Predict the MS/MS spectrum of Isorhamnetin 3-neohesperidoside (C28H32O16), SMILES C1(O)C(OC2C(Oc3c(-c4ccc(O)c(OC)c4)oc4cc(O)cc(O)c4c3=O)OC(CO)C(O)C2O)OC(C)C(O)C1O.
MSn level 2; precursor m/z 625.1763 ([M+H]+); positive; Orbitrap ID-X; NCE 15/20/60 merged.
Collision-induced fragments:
• 57.0332 — 46 (C3H5O+)
• 69.0331 — 47 (C4H5O+)
• 71.0487 — 135 (C4H7O+)
• 85.0280 — 207 (C4H5O2+)
• 97.0280 — 35 (C5H5O2+)
• 129.0542 — 86 (C6H9O3+)
• 139.0387 — 28 (C7H7O3+)
• 145.0493 — 25 (C6H9O4+)
• 147.0645 — 26 (C6H11O4+)
• 151.0385 — 22 (C8H7O3+)
• 153.0179 — 107 (C7H5O4+)
• 229.0496 — 39
• 257.0444 — 38 (C14H9O5+)
• 274.0475 — 50 (C14H10O6+)
• 285.0396 — 60 (C15H9O6+)
• 302.0421 — 166 (C15H10O7+)
• 317.0659 — 999 (C16H13O7+)
